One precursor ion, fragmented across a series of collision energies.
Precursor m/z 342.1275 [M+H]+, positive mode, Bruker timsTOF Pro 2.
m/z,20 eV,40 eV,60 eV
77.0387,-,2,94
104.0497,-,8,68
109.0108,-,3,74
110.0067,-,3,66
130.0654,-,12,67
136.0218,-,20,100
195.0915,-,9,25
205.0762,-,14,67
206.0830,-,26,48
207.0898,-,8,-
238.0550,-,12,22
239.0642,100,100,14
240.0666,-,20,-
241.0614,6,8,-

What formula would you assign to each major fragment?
239.0642 C14H11N2S+; 238.0550 C14H10N2S+; 77.0387 C6H5+
What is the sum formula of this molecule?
C18H19N3O2S
Report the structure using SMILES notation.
OC1CN(Cc2cn(-c3ccccc3)nc2-c2cccs2)CC1O
Identity:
(3R,4S)-1-{[1-phenyl-3-(thiophen-2-yl)-1H-pyrazol-4-yl]methyl}pyrrolidine-3,4-diol
